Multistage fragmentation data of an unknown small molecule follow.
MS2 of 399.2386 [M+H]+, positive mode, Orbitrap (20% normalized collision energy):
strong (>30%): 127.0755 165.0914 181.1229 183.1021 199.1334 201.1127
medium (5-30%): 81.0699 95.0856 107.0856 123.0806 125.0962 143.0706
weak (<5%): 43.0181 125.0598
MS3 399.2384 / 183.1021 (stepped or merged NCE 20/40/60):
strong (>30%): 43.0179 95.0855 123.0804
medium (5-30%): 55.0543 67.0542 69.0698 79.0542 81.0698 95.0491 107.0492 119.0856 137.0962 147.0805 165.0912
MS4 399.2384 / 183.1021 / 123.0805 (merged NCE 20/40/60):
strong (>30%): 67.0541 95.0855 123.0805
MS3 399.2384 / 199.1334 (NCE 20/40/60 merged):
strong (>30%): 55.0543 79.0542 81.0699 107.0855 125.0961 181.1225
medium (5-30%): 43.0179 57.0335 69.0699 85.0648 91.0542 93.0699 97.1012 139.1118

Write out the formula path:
C21H35O7+, minus C11H20O4 gives C10H15O3+, minus C2H4O2 gives C8H11O+
C21H35O7+, minus C10H16O4 gives C11H19O3+
Neutral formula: C21H34O7
What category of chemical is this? Organic acids and derivatives > Carboxylic acids and derivatives > Dicarboxylic acids and derivatives
SMILES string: C1CC(CC(C)=O)OC1C(C)C(=O)OC(CC)CC1CCC(C(C)C(=O)O)O1
